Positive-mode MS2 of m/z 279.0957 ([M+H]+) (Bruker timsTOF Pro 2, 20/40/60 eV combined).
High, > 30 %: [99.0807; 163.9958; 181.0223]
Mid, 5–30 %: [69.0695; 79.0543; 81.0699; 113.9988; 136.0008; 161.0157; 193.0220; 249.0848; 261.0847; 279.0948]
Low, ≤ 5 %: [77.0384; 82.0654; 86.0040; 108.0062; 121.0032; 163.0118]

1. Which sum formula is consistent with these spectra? C11H13F3N2O3
2. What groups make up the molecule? amide, alcohol, trifluoromethyl
3. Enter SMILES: O=C(NCC1(CCO)CC1)c1ncoc1C(F)(F)F
4. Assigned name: N-{[1-(2-hydroxyethyl)cyclopropyl]methyl}-5-(trifluoromethyl)-1,3-oxazole-4-carboxamide
